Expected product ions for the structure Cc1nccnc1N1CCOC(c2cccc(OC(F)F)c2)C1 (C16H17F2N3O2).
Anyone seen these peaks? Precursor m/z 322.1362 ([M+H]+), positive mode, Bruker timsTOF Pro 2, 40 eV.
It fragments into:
strong (>30%): 95.061 [C5H7N2+] 109.076 136.087 [C7H10N3+] 168.069 169.076 213.102
medium (5-30%): 134.071 [C7H8N3+] 164.082 [C8H10N3O+] 182.084 183.091 210.102 [C13H12N3+]
CCS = 165.5
